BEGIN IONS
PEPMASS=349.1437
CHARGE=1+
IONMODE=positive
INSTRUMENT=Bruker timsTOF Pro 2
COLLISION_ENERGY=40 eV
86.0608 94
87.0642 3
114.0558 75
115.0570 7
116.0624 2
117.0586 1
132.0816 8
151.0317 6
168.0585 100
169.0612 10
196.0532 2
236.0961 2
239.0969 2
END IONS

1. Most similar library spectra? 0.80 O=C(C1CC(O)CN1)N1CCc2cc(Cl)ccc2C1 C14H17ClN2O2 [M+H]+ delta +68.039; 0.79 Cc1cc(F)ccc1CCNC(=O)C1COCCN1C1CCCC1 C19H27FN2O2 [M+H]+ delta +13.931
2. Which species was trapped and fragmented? [M+H]+
3. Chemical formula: C17H21ClN4O2
4. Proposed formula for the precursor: C17H22ClN4O2+
5. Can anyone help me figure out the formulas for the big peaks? 168.0585 C9H11ClN+; 114.0558 C5H8NO2+; 86.0608 C4H8NO+
6. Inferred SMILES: CC(=O)N(C)CC(=O)NC(C)C(c1ccccc1Cl)n1cccn1
